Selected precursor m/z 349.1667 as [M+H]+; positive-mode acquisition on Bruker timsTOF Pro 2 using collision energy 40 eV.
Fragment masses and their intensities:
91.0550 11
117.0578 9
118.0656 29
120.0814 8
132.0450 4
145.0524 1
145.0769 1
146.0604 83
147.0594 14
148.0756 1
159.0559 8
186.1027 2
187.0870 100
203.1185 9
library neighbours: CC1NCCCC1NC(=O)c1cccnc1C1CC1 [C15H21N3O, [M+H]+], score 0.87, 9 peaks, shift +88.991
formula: C20H20N4O2
fragments: 187.0870 C11H11N2O+, 146.0604 C9H8NO+, 118.0656 C8H8N+
smiles: CC(Cn1ncc2ccccc2c1=O)NC(=O)C1CC1c1ccncc1
